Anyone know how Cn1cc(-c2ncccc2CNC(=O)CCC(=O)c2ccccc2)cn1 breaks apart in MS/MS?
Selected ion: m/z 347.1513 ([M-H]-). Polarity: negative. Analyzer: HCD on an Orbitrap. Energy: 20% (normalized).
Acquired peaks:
# below 5%
158.0600 [C10H8NO-]	303.1593 [C19H19N4-]
# 5-30%
133.0651 [C9H9O-]	156.0559 [C9H6N3-]	159.0443 [C10H7O2-]
# above 30% of base peak
187.0978 [C10H11N4-]	269.1032 [C14H13N4O2-]	347.1501 [C20H19N4O2-]
